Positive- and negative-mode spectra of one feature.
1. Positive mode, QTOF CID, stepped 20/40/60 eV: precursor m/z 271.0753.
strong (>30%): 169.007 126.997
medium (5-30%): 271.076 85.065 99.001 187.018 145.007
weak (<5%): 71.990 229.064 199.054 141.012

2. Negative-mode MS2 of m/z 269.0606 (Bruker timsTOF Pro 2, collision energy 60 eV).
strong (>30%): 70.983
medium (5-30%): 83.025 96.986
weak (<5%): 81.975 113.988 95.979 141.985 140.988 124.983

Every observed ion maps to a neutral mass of 270.0680 from 271.0753 as [M+H]+, 270.0679 from 269.0606 as [M-H]-.
- Elemental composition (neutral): C11H14N2O4S
- Fragment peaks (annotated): from the [M+H]+ precursor, 187.018 C6H7N2O3S+, 169.007 C6H5N2O2S+, 126.997 C4H3N2OS+, 99.001 C3H3N2S+, 85.065 C5H9O+
- SMILES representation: CC(=O)Nc1nc(C(=O)OCC2(C)COC2)cs1
